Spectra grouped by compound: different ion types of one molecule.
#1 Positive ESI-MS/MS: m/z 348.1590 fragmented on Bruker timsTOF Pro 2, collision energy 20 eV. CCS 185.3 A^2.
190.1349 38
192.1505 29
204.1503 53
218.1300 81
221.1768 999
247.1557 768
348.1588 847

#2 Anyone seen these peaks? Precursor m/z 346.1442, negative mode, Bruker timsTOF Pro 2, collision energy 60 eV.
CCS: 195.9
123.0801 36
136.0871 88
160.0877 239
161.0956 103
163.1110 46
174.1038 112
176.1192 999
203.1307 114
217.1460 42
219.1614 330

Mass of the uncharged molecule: 347.1517 from 348.1590 as [M+H]+, 347.1515 from 346.1442 as [M-H]-.
FORMULA: C17H22ClN5O
FRAGMENTS: from the [M+H]+ precursor, 247.1557 C13H19N4O+, 221.1768 C12H21N4+, 204.1503 C12H18N3+
SMILES: CC(C)c1n[nH]c(C2CN(C(=O)c3cc(Cl)c[nH]3)CC2C2CC2)n1
